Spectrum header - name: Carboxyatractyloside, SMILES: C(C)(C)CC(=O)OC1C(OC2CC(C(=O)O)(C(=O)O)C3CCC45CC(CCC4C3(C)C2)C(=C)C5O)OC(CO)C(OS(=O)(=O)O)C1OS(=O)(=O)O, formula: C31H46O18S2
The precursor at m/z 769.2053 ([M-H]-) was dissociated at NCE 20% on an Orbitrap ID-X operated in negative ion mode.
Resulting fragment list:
565.300	0.05 [C30H45O10-]
645.258	0.69 [C30H45O13S-]
689.247	1.00 [C31H45O15S-]
